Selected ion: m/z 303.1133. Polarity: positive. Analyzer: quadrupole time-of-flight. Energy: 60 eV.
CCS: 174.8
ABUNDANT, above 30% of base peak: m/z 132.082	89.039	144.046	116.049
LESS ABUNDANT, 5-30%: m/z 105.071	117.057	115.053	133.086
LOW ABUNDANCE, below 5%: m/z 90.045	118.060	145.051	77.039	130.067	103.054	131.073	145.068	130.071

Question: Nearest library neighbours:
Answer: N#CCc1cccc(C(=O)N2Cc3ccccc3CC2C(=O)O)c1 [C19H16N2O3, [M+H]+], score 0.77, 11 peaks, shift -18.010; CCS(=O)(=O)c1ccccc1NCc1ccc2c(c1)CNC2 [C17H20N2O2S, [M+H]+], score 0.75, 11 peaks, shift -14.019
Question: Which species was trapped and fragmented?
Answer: [M+H-NH3]+
Question: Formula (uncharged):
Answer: C19H17N3O2
Question: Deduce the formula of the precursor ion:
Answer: C19H15N2O2+
Question: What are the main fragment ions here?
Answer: 144.046 C9H6NO+; 132.082 C9H10N+; 116.049 C8H6N+; 115.053 C9H7+; 105.071 C8H9+; 89.039 C7H5+
Question: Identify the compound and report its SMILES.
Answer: NC(=O)C1c2ccccc2CCN1C(=O)c1cc2ccccc2[nH]1
